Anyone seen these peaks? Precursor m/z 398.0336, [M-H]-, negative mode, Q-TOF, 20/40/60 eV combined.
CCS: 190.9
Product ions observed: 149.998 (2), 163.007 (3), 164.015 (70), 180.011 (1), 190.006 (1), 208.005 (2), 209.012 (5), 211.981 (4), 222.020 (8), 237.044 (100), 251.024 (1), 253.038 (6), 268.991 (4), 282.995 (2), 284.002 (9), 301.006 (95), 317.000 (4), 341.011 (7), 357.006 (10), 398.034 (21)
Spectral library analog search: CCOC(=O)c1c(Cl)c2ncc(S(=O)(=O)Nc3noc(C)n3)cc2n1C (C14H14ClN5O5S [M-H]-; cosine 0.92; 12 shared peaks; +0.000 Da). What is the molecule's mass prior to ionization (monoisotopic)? 399.0404. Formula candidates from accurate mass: C14H14ClN5O5S (+1.2 ppm), C18H11FN3O5P (-2.9 ppm), C12H25Cl2FNO2PS2 (-4.2 ppm); 203 CHNOPSFCl formulas within 10 ppm. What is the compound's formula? C14H14ClN5O5S. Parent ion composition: C14H13ClN5O5S-. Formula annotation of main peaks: 301.006 C11H10ClN2O4S-, 237.044 C11H10ClN2O2-, 209.012 C9H6ClN2O2-. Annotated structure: O=S(=O)(Nc1nonc1C)c1cnc2c(Cl)c(C(=O)OCC)n(C)c2c1.
